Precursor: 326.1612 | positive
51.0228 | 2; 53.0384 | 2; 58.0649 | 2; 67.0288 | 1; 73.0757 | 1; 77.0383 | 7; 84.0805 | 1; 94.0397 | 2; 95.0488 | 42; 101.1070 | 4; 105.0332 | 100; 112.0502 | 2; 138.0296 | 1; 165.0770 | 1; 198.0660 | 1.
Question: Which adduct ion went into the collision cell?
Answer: [M+H]+
Question: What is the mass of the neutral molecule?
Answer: 325.1539
Question: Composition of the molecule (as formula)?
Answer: C17H19N5O2
Question: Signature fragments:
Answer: 105.0332 = benzoyl; 77.0383 = phenyl
Question: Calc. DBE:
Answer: 11
Question: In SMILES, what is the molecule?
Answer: Nc1nccnc1C(=O)N1CCCN(C(=O)c2ccccc2)CC1
Question: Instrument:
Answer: Orbitrap ID-X
Question: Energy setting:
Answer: NCE 60%
